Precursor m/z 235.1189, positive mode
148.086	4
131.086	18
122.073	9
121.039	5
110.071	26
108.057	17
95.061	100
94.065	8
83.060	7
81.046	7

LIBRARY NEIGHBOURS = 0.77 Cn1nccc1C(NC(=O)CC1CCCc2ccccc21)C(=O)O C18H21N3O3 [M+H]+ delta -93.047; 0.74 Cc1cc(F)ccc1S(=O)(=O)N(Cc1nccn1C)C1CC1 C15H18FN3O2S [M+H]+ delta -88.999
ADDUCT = [M+H-CH3OH]+
CANDIDATE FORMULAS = C12H18N4O3 (-0.2 ppm), C12H21ClF2N2 (+6.4 ppm), C10H23N2O4P (-6.4 ppm), C11H23ClN2O3 (-7.1 ppm), C8H14N10O (+9.9 ppm); 13 CHNOPSFCl formulas within 10 ppm
FORMULA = C12H18N4O3
PRECURSOR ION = C11H15N4O2+
SMILES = CNC(=O)C1CN(C(=O)C(OC)c2cnn(C)c2)C1
NAME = 1-[2-methoxy-2-(1-methyl-1H-pyrazol-4-yl)acetyl]-N-methylazetidine-3-carboxamide
INSTRUMENT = Bruker timsTOF Pro 2
COLLISION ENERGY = 40 eV
CCS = 234.1
